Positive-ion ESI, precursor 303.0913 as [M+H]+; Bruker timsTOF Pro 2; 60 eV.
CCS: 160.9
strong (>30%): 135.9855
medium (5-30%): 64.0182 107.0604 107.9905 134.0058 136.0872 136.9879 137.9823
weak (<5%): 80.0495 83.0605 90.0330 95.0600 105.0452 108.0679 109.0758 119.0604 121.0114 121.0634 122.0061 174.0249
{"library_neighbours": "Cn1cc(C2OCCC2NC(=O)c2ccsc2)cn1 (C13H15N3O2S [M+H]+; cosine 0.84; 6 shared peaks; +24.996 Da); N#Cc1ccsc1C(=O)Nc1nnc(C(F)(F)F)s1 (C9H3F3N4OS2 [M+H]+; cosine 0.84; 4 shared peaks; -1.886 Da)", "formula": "C14H14N4O2S", "fragments": "135.9855 C6H2NOS+; 107.9905 C5H2NS+; 64.0182 C4H2N+", "rdbe": "10", "groups": "amide, nitrile, morpholine, thiophene, pyrazole", "smiles": "C1COC(c2cnn(C)c2)CN1C(=O)c1sccc1C#N"}
